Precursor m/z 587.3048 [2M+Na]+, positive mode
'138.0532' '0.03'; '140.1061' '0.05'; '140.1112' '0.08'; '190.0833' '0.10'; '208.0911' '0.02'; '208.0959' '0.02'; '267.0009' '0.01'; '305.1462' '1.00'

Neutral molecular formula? C14H22N2O4. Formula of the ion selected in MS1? C28H44N4NaO8+. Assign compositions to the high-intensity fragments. 190.0833 C9H13NNaO2+, 140.1061 C8H14NO+, 138.0532 C5H9NNaO2+. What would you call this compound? 1-[3-methyl-2-(2-oxopyrrolidin-1-yl)butanoyl]pyrrolidine-3-carboxylic acid. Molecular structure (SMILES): CC(C)C(C(=O)N1CCC(C(=O)O)C1)N1CCCC1=O. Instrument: Bruker timsTOF Pro 2. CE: 60 eV. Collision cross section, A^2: 223.6.
